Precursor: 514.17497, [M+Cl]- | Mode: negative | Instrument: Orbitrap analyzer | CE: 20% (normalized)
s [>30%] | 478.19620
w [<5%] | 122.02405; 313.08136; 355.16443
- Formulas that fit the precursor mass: C26H29N3O6 (-0.1 ppm), C19H39Cl2NO8 (+0.6 ppm), C17H37ClF2N5O2PS (-1.4 ppm), C18H34Cl2F3N5O2 (+2.9 ppm); 110 CHNOPSFCl formulas within 5 ppm
- Anyone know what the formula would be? C26H29N3O6
- Identify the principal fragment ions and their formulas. 478.19620 C26H28N3O6-
- How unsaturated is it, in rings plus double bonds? 14
- Connectivity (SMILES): COC(=O)C1=C(C)NC(C)=C(C(=O)OCCN(C)Cc2ccccc2)C1c1cccc([N+](=O)[O-])c1
- Name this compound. Nicardipine
